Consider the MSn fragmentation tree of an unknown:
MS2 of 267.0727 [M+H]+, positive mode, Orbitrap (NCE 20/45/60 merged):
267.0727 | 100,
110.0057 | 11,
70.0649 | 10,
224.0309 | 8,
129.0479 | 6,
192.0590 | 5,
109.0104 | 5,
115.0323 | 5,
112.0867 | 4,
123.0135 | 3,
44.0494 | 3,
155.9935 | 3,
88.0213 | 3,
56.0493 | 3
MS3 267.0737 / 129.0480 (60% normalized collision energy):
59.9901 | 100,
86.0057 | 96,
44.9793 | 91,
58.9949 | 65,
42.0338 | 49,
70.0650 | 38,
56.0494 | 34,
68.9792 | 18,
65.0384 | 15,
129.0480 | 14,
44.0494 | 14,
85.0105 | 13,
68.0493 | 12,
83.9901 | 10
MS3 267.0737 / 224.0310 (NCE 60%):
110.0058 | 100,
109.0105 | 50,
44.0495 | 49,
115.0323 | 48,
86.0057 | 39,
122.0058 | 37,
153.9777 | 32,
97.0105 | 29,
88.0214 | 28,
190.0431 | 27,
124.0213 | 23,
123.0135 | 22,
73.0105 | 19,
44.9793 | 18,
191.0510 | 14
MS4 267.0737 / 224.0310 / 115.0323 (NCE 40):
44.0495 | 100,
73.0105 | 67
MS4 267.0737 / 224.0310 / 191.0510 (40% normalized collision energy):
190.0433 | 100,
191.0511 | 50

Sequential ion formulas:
C11H15N4S2+, minus C6H6N2S gives C5H9N2S+
C11H15N4S2+, minus C2H5N gives C9H10N3S2+, minus C5H3NS gives C4H7N2S+
C11H15N4S2+, minus C2H5N gives C9H10N3S2+, minus HS gives C9H9N3S+
What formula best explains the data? C11H14N4S2
Which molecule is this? ZERENEX ZXG007313
Structure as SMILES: C1CN(C2=NN=C(c3cccs3)CS2)CCN1
